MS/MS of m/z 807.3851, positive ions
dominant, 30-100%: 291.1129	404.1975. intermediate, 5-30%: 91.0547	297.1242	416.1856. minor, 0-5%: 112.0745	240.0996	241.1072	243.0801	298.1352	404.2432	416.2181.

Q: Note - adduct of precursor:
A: [2M+H]+
Q: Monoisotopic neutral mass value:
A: 403.1896
Q: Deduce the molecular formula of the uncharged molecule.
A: C24H25N3O3
Q: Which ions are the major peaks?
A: 404.1975 C24H26N3O3+, 297.1242 C17H17N2O3+, 291.1129 C18H15N2O2+
Q: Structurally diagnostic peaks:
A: 91.0547 = benzyl/tropylium
Q: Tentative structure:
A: CN(CC1CC1)C(=O)C12CCC(=O)N1c1ccccc1C(=O)N2Cc1ccccc1
Q: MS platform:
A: Bruker timsTOF Pro 2
Q: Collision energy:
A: 20/40/60 eV combined
Q: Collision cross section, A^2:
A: 278.1
